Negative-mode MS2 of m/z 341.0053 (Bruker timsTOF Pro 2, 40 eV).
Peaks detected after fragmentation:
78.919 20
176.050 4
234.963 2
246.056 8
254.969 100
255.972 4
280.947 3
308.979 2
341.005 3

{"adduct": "[M-H]-", "neutral_mass": "342.0128", "precursor_ion": "C12H11BrFN4O2-", "formula": "C12H12BrFN4O2", "groups": "amide; methoxy; benzene ring; aryl fluoride; aryl bromide", "smiles": "CC(OC)C(=O)Nc1nc(-c2ccc(Br)cc2F)n[nH]1"}
